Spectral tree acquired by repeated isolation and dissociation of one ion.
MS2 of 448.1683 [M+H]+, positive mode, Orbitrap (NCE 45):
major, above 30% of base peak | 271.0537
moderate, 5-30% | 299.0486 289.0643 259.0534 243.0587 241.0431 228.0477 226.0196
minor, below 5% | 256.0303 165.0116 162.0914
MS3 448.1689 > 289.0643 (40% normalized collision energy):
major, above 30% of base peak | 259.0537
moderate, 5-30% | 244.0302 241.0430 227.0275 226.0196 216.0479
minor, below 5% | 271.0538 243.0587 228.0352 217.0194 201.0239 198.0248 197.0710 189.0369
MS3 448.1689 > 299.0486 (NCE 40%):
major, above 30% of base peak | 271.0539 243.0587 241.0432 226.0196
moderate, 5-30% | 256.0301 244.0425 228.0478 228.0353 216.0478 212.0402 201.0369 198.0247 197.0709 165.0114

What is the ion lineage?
C25H26N3O3S+ -(C10H15N)-> C15H11N2O3S+
FORMULA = C25H25N3O3S
SMILES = CCc1cccc(CC)c1NC(=O)Cn1cnc2scc(-c3ccc(OC)cc3)c2c1=O
